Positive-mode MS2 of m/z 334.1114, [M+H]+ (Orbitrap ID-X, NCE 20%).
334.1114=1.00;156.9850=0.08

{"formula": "C17H17ClFN3O", "precursor_ion": "C17H18ClFN3O+", "smiles": "Cc1ccncc1N1CCN(C(=O)c2cc(Cl)ccc2F)CC1"}
